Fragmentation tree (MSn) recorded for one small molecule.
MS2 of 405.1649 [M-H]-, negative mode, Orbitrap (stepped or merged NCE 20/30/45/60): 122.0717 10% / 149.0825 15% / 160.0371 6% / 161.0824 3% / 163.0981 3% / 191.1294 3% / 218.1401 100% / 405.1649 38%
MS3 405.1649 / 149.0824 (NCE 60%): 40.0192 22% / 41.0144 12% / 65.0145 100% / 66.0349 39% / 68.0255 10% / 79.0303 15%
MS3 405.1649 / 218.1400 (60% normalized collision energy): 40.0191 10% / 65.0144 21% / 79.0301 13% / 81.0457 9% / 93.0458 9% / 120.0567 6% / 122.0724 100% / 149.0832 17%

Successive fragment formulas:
C19H20F3N6O-, minus C12H11F3N2O gives C7H9N4-
C19H20F3N6O-, minus C8H4F3NO gives C11H16N5-
{"formula": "C19H21F3N6O", "name": "4-{3-METHYL-2H,3H-IMIDAZO[1,2-C]PYRIMIDIN-7-YL}-N-[4-(TRIFLUOROMETHYL)PHENYL]PIPERAZINE-1-CARBOXAMIDE", "smiles": "CC1CN=C2C=C(N3CCN(C(=O)Nc4ccc(C(F)(F)F)cc4)CC3)N=CN21"}
